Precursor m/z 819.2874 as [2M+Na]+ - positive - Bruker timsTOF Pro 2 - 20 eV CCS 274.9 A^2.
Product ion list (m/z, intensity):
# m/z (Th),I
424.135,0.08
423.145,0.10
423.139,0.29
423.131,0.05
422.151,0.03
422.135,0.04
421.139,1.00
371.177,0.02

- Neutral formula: C21H23ClN4O2
